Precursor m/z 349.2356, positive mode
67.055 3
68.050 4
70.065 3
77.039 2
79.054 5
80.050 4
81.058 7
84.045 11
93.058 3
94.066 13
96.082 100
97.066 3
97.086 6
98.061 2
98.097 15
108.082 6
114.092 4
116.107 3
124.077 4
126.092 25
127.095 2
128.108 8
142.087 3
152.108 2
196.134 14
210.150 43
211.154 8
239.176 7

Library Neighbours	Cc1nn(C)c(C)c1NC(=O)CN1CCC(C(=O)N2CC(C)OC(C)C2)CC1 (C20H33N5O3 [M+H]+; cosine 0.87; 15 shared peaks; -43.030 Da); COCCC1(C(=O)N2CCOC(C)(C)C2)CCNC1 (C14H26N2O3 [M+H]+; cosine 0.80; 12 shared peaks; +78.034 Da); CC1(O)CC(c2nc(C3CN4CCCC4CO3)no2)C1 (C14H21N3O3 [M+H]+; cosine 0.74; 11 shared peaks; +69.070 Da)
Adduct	[M+H]+
Formula	C17H28N6O2
Fragments	210.150 C12H20NO2+, 196.134 C11H18NO2+, 126.092 C7H12NO+, 98.097 C6H12N+, 96.082 C6H10N+
Smiles	CC1CN(C(=O)C2CCN(Cc3nnnn3C3CC3)CC2)CC(C)O1
Instrument	Bruker timsTOF Pro 2
Collision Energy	60 eV
Ccs	190.9
